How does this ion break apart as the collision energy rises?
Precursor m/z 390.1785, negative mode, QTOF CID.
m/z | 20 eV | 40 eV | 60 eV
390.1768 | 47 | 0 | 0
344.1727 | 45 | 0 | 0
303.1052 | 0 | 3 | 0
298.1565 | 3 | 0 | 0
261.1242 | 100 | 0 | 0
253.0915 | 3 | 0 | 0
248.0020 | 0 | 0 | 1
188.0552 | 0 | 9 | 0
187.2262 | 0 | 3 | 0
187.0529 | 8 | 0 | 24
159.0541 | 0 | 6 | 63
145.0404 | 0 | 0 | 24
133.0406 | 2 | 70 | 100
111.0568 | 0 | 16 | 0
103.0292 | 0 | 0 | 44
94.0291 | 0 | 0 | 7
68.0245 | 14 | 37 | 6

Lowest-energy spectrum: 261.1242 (C14H17N2O3-) on top. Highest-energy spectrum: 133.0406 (C7H5N2O-) on top.
Adduct: [M+HCOO]-
Fragmentation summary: 344.1727 C17H22N5O3-; 261.1242 C14H17N2O3-; 187.0529 C10H7N2O2-; 145.0404 C8H5N2O-; 133.0406 C7H5N2O-; 111.0568 C5H7N2O-; 103.0292 C6H3N2-; 68.0245 C2H2N3-
Chemical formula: C17H23N5O3
Proposed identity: 1-[2-(2-methylpropoxy)pyridine-3-carbonyl]-3-[(1H-1,2,3-triazol-1-yl)methyl]pyrrolidin-3-ol
Q: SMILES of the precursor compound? CC(C)COc1ncccc1C(=O)N1CCC(O)(Cn2ccnn2)C1
